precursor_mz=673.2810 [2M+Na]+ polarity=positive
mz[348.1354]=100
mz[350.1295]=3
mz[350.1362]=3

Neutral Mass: 325.1460
Formula: C15H23N3O3S
Fragments: 348.1354 C15H23N3NaO3S+
Instrument: Bruker timsTOF Pro 2
Collision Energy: 20/40/60 eV combined
Ccs: 265.9
